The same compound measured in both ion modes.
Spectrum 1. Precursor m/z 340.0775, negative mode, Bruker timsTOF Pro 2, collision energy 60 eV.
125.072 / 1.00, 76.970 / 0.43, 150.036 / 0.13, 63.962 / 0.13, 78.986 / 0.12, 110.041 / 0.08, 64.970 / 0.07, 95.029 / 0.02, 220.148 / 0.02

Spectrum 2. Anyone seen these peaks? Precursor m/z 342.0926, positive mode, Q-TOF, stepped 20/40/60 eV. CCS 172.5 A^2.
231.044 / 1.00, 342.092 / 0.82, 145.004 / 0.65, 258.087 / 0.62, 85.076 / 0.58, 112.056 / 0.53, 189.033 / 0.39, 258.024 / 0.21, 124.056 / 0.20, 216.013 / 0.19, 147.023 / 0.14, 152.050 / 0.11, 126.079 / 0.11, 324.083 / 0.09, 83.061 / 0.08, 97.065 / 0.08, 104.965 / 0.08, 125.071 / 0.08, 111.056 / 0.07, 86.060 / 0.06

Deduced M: 341.0848 from 340.0775 as [M-H]-; 341.0853 from 342.0926 as [M+H]+.
{"formula": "C14H16FN3O4S", "fragments": "from the [M-H]- precursor, 150.036 C8H5FNO-, 125.072 C6H9N2O-, 78.986 CH3O2S-, 76.970 CHO2S-, 63.962 O2S-", "smiles": "CCCc1noc(CS(=O)(=O)CC(=O)Nc2cccc(F)c2)n1"}
